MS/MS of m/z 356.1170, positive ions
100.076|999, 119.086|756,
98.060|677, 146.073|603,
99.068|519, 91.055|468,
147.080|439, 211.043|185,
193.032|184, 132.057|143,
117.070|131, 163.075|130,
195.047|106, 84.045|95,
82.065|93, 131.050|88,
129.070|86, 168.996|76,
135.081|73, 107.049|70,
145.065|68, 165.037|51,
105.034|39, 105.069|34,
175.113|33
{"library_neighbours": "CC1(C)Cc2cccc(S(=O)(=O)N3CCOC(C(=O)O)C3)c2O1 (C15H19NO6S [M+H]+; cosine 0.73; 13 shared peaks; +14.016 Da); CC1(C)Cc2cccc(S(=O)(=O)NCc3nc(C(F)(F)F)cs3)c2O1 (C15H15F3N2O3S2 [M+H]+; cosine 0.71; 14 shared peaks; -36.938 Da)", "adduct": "[M+H]+", "formula": "C16H21NO6S", "groups": "carboxylic acid; sulfonamide; benzene ring; morpholine", "smiles": "CC1OCCN(S(=O)(=O)c2cccc3c2OC(C)(C)C3)C1C(=O)O", "name": "(2R,3S)-4-[(2,2-dimethyl-2,3-dihydro-1-benzofuran-7-yl)sulfonyl]-2-methylmorpholine-3-carboxylic acid", "instrument": "Bruker timsTOF Pro 2", "collision_energy": "40 eV", "ccs": "170.5"}
